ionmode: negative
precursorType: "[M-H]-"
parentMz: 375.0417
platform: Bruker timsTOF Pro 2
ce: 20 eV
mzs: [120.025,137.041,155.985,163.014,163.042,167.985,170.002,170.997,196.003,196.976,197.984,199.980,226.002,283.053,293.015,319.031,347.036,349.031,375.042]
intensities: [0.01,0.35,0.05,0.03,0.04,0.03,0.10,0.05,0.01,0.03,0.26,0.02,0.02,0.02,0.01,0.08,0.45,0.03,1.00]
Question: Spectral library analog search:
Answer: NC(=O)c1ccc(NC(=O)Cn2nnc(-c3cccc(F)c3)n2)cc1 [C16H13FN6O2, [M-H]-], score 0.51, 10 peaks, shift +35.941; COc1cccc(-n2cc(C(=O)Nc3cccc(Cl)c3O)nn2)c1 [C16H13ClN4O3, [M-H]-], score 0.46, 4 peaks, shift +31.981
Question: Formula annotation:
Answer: C15H10ClFN6O3
Question: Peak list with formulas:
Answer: 163.042 C7H4FN4-; 155.985 C6H3ClNO2-
Question: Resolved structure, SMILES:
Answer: O=C(Cn1nnc(-c2ccc(F)cc2)n1)Nc1ccc([N+](=O)[O-])cc1Cl
